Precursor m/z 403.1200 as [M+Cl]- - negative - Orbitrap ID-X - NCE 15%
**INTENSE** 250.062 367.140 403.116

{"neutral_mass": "368.1503", "candidate_formulas": "C17H25FN4S2 (+0.4 ppm), C18H25ClN2O4 (+0.9 ppm), C15H26ClFN2O5 (-2.3 ppm), C14H18F2N8O2 (-4.0 ppm), C16H30ClFN2S2 (-4.6 ppm); 39 CHNOPSFCl formulas within 5 ppm", "formula": "C18H25ClN2O4", "precursor_ion": "C18H25Cl2N2O4-", "rdbe": "7", "smiles": "COC(=O)CCCNC(=O)C(CC(C)C)NC(=O)c1ccc(Cl)cc1"}
